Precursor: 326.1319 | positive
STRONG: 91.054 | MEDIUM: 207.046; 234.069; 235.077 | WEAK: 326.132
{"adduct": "[M+H]+", "formula": "C18H19N3OS", "fragments": "235.077 C11H13N3OS+, 234.069 C11H12N3OS+, 207.046 C9H9N3OS+, 91.054 C7H7+", "smiles": "Cn1c(NCc2ccccc2)nc2sc3c(c2c1=O)CCCC3", "instrument": "Orbitrap ID-X", "collision_energy": "45% (normalized)"}
